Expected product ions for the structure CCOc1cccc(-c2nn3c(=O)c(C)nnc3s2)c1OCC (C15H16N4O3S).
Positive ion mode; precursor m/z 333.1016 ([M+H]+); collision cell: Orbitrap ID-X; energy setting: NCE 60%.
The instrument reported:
mz:73.993 int:38 / mz:99.001 int:39 / mz:115.020 int:65 / mz:121.040 int:42 / mz:135.031 int:83 / mz:143.015 int:27
mz:144.044 int:28 / mz:147.044 int:27 / mz:150.042 int:17 / mz:162.055 int:31 / mz:165.001 int:32 / mz:202.061 int:53
mz:247.029 int:23 / mz:248.036 int:35 / mz:261.044 int:100 / mz:289.039 int:47
